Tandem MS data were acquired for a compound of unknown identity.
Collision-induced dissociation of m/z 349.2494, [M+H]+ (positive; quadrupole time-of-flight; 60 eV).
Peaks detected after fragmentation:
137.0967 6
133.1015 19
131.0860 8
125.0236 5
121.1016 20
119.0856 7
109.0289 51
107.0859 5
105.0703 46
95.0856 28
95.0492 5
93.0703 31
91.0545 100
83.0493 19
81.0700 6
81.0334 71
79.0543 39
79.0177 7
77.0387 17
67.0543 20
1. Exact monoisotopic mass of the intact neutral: 348.2413
2. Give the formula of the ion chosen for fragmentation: C20H33N2O3+
3. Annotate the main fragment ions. 109.0289 C6H5O2+; 91.0545 C7H7+; 81.0334 C5H5O+
4. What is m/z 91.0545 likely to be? C7H7+
5. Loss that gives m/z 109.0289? C14H28N2O
6. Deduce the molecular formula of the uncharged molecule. C20H32N2O3
7. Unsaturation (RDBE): 6
8. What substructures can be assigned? amide; tertiary amine; furan
9. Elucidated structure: CCN(CC)Cc1ccc(C(=O)NCC2CCC3(CCCCC3)O2)o1
